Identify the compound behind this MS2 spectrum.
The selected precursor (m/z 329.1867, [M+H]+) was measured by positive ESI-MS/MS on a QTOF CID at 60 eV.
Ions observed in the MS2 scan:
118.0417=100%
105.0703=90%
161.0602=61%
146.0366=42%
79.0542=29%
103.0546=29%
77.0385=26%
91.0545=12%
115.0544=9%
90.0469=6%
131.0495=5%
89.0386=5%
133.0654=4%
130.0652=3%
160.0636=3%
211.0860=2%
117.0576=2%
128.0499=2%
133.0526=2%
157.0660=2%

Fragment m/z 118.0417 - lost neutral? C11H19N2O2. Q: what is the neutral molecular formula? C19H24N2O3. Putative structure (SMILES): COc1ccccc1C=Cc1nnc(C2CCOC2C(C)(C)C)o1.
